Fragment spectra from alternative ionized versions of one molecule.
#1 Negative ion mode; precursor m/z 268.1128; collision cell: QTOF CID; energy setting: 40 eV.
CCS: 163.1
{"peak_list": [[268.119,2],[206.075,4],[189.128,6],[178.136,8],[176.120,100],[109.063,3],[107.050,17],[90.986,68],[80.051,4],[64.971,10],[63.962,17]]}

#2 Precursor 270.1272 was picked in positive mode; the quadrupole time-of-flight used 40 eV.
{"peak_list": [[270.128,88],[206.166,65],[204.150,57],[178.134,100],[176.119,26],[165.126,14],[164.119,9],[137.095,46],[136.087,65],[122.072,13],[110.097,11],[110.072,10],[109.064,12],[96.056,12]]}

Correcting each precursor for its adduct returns 269.1201 from 268.1128 as [M-H]-, 269.1199 from 270.1272 as [M+H]+.
- Best-fit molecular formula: C12H19N3O2S
- Peak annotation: from the [M+H]+ precursor, 206.166 C12H20N3+; 204.150 C12H18N3+; 178.134 C10H16N3+; 176.119 C10H14N3+; 136.087 C7H10N3+
- Propose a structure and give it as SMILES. O=S1(=O)CCc2nnc(CC3CCCC3)n2CC1
